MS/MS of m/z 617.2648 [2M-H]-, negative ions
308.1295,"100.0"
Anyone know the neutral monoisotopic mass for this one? 309.1365. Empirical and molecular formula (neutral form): C19H19NO3. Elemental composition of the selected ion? C38H37N2O6-. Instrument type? Bruker timsTOF Pro 2. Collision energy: 20 eV. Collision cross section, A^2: 246.2.
